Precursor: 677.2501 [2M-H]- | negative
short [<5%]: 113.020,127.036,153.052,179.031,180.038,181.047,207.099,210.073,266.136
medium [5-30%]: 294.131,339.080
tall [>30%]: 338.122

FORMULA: C17H19F2NO4
GROUPS: carboxylic acid, amide, benzene ring, aryl fluoride
SMILES: O=C(O)CN(C(=O)C1CC1c1ccc(F)c(F)c1)C1CCOCC1
INSTRUMENT: Bruker timsTOF Pro 2
COLLISION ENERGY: 20/40/60 eV combined
CCS: 249.8
